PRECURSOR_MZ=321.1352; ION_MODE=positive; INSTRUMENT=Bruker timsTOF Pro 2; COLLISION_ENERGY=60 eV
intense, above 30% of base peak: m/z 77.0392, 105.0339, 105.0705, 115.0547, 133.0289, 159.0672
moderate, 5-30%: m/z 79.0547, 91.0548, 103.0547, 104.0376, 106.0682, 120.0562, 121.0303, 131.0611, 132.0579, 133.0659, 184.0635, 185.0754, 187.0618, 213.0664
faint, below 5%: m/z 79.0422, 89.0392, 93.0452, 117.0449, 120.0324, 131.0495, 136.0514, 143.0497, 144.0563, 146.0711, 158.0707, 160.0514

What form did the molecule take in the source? [M+H]+
State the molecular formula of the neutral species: C18H16N4O2
Molecule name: 2-cyclopropoxy-N-[4-(1H-pyrazol-1-yl)pyridin-3-yl]benzamide
Structure, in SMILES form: O=C(Nc1cnccc1-n1cccn1)c1ccccc1OC1CC1
